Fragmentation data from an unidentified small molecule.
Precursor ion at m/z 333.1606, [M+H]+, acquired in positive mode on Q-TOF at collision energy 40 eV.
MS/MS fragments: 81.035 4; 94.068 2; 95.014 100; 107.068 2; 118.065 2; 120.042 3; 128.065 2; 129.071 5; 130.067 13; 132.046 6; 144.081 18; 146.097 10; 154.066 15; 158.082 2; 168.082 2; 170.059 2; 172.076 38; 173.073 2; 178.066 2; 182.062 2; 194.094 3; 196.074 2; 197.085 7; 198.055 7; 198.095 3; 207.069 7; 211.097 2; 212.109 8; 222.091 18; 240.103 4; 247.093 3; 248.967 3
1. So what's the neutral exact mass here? 332.1525
2. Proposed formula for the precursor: C21H21N2O2+
3. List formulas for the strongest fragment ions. 222.091 C15H12NO+; 172.076 C11H10NO+; 154.066 C11H8N+; 144.081 C10H10N+; 95.014 C5H3O2+
4. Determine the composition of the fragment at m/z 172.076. C11H10NO+
5. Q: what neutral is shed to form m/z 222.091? C6H9NO
6. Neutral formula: C21H20N2O2
7. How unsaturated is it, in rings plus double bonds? 13
8. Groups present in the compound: amide; aniline nitrogen; benzene ring; furan
9. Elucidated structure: CC1CC(N(C(=O)c2ccco2)c2ccccc2)c2ccccc2N1
